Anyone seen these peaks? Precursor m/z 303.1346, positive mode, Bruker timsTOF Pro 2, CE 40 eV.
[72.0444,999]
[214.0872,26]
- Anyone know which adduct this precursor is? [M+H]+
- Formula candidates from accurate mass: C16H18N2O4 (+2.2 ppm), C16H21ClF2O (+8.0 ppm), C11H16F2N6O2 (-9.8 ppm); 40 CHNOPSFCl formulas within 10 ppm
- Neutral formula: C16H18N2O4
- Annotated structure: CN(C)C(=O)Oc1cc2ccccc2cc1OC(=O)N(C)C
